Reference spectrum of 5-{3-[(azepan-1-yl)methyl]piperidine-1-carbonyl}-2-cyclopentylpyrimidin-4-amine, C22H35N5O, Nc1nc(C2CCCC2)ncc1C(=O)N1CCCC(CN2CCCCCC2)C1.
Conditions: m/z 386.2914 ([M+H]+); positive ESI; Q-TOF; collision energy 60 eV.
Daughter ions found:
96.081	11	C6H10N+
98.097	14	C6H12N+
112.113	24	C7H14N+
122.036	31	C5H4N3O+
148.051	6	C7H6N3O+
162.103	16	C9H12N3+
190.098	100	C10H12N3O+
192.114	6	C10H14N3O+
Ion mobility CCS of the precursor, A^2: 203.3
